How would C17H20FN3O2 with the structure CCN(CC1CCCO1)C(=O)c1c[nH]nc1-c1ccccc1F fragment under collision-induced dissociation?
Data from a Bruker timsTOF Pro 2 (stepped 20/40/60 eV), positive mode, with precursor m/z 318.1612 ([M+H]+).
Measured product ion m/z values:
189.0466, int 100
130.1230, int 54
162.0357, int 18
134.0404, int 13
318.1623, int 11
133.0453, int 8
85.0654, int 3
Ion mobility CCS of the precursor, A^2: 269.8
